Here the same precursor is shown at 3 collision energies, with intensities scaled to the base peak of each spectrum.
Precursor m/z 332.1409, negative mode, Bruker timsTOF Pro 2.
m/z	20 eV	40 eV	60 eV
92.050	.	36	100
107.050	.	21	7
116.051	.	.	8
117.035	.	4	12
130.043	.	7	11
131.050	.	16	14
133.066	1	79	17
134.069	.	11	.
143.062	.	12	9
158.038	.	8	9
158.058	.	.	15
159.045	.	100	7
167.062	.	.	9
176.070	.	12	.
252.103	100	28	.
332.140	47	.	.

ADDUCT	[M-H]-
FRAGMENTS	176.070 C10H10NO2-; 159.045 C10H7O2-; 143.062 C9H7N2-; 133.066 C9H9O-; 131.050 C9H7O-; 130.043 C7H4N3-; 117.035 C8H5O-; 107.050 C7H7O-
FORMULA	C20H19N3O2
SMILES	O=C(NCc1nccn1-c1ccccc1)C1CC1c1cccc(O)c1
